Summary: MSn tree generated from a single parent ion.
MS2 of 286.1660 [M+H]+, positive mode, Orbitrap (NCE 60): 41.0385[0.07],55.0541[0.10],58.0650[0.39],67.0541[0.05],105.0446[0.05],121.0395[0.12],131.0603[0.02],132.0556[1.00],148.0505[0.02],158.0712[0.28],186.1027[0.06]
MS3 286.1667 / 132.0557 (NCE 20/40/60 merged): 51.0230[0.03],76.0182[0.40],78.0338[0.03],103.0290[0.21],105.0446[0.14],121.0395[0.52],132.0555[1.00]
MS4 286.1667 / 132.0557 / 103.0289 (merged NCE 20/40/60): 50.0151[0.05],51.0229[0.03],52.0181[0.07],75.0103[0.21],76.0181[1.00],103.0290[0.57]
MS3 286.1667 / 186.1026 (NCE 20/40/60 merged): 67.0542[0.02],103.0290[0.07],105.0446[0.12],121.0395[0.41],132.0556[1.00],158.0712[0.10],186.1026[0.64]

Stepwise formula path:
C15H20N5O+, minus C8H14N2O gives C7H6N3+, minus CH3N gives C6H3N2+
C15H20N5O+, minus C4H8N2O gives C11H12N3+
Question: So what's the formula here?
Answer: C15H19N5O
Question: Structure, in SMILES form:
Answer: N#Cc1ccc(N2CCC(NC(=O)NC3CC3)CC2)nc1
